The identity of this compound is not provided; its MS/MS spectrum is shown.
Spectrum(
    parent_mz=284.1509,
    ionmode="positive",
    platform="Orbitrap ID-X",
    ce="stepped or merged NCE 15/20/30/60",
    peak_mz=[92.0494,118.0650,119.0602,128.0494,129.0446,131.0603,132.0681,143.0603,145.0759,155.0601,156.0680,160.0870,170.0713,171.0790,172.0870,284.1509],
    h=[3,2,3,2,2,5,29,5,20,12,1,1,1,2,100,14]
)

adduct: [M+H]+
formula: C15H17N5O
smiles: CC(C)c1noc(CNc2ccccc2-n2cccn2)n1
